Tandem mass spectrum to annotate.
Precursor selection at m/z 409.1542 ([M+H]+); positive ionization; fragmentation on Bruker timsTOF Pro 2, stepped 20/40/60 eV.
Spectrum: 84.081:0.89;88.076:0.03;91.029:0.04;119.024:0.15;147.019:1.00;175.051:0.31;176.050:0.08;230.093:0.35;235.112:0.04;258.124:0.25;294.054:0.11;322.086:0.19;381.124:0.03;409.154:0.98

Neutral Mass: 408.1467
Fragments: 230.093 C12H12N3O2+; 147.019 C7H3N2O2+; 84.081 C5H10N+
Diagnostic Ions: 84.081 = tetrahydropyridinium (piperidine type)
Formula: C18H24N4O5S
Rdbe: 9
Smiles: CCc1noc2ncc(C(=O)N3CCCC(S(=O)(=O)N4CCOCC4)C3)cc12
